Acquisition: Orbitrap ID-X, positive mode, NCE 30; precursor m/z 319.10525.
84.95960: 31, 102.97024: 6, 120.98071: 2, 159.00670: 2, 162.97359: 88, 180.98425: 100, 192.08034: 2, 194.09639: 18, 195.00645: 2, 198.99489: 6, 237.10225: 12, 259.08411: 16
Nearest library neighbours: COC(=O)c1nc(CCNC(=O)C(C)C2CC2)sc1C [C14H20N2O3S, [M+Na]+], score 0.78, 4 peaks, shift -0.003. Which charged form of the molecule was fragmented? [M+Na]+. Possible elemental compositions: C17H16N2O3 (-0.2 ppm), C9H17F5N2O3 (+0.3 ppm), C8H18FN6O3P (-0.6 ppm); 18 CHNOPSFCl formulas within 5 ppm. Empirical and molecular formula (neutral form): C17H16N2O3. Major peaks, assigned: 259.08411 C15H12N2NaO+; 237.10225 C15H13N2O+; 194.09639 C14H12N+. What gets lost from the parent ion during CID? C2H4O2 (acetic acid) to 259.08411. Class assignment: Benzazepines / Dibenzazepines. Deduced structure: CC(=O)OC1Cc2ccccc2N(C(N)=O)c2ccccc21. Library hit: Eslicarbazepine acetate.
